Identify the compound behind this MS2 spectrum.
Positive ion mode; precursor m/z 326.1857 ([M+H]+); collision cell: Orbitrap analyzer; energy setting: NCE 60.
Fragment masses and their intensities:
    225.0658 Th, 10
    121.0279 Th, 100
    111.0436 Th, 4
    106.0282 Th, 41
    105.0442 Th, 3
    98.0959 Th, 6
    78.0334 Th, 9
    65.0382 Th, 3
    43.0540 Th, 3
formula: C19H23N3O2
smiles: CCCN(CCC)C(=O)c1ccc(NC(=O)c2ccncc2)cc1
